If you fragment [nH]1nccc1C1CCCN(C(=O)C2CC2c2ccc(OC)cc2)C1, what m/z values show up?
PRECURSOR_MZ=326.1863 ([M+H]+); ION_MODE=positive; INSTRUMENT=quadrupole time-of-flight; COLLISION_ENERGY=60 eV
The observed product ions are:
81.0451 = 172 "C4H5N2+" | 91.0545 = 425 "C7H7+" | 103.0543 = 97 "C8H7+" | 104.0620 = 125 "C8H8+" | 107.0496 = 102 "C7H7O+" | 114.0467 = 257 "C9H6+" | 115.0550 = 623 "C9H7+" | 117.0699 = 122 "C9H9+" | 123.0923 = 196 "C7H11N2+" | 127.0550 = 146 "C10H7+" | 128.0626 = 155 "C10H8+" | 131.0498 = 647 "C9H7O+" | 132.0573 = 713 "C7H6N3+" | 135.0920 = 112 "C8H11N2+" | 142.0419 = 596 "C8H4N3+" | 144.0574 = 258 "C8H6N3+" | 147.0807 = 155 "C10H11O+" | 152.1186 = 166 "C8H14N3+" | 157.0652 = 269 "C11H9O+" | 160.0527 = 1000 "C8H6N3O+".
Collision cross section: 183.1
